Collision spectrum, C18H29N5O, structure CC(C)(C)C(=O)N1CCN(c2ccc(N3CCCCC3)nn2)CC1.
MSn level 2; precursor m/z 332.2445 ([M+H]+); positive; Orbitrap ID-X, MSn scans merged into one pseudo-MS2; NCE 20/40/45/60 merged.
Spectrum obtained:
44.0495 4
57.0697 27
70.0650 5
84.0807 5
122.0711 18
179.1291 4
203.1291 5
205.1447 19
218.1401 6
246.1713 41
248.1869 92
332.2441 100
